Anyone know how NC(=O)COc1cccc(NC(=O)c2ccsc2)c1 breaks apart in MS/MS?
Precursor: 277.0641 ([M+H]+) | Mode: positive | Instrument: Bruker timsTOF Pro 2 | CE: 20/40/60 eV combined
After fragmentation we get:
m/z | 82.9954 | 110.9903 | 136.0398 | 220.0432 | 222.0386 | 232.0435 | 277.0646
Relative intensity | 0.12 | 1.00 | 0.03 | 0.36 | 0.02 | 0.04 | 0.10
annotation | C4H3S+ | C5H3OS+ | C7H6NO2+ | C11H10NO2S+ | - | C12H10NO2S+ | C13H13N2O3S+
Ion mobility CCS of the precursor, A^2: 158.9
